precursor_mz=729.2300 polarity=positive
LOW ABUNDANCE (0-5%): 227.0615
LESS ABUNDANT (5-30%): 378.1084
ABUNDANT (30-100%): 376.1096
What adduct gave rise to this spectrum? [2M+Na]+
Monoisotopic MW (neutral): 353.1198
What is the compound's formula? C19H19N3O2S
Number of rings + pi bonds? 12
Give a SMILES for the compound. O=C(NCc1cccc(O)c1)N1CCCC1c1nc2ccccc2s1
Common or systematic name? 2-(1,3-benzothiazol-2-yl)-N-[(3-hydroxyphenyl)methyl]pyrrolidine-1-carboxamide
MS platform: Bruker timsTOF Pro 2
Energy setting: 40 eV
Collision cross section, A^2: 250.9
